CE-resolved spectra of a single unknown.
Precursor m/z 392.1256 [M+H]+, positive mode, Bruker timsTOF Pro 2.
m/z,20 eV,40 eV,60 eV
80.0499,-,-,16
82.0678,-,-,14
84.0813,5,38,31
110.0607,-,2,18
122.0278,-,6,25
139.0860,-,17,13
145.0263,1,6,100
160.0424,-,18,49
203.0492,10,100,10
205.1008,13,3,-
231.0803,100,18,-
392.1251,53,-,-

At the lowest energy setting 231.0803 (C9H15N2O3S+) is the base peak; at the highest, 145.0263 (C7H4F3+) is.
1. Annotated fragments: 231.0803 C9H15N2O3S+, 205.1008 C8H17N2O2S+, 160.0424 C6H10NO2S+, 145.0263 C7H4F3+, 139.0860 C7H11N2O+, 122.0278 C3H8NO2S+, 84.0813 C5H10N+, 80.0499 C5H6N+
2. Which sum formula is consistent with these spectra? C16H20F3N3O3S
3. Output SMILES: O=C(NCc1c(F)cc(F)cc1F)N1CCC(N2CCCS2(=O)=O)CC1
